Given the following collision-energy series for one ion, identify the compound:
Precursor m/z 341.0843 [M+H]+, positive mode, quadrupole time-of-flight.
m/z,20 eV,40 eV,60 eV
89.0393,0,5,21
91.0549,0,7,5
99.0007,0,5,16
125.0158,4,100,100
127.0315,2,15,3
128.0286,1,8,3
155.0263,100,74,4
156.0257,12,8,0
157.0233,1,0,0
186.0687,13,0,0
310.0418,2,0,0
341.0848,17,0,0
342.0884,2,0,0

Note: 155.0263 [C8H8ClO+] is the top peak at low CE, replaced by 125.0158 [C7H6Cl+] once the energy is high.
Proposed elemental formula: C14H17ClN4O2S
Common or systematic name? N-[(5-chloro-2-methoxyphenyl)methyl]-N-methyl-2-[(3-methyl-1H-1,2,4-triazol-5-yl)sulfanyl]acetamide
Write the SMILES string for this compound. c1(SCC(=O)N(C)Cc2cc(Cl)ccc2OC)nc(C)n[nH]1
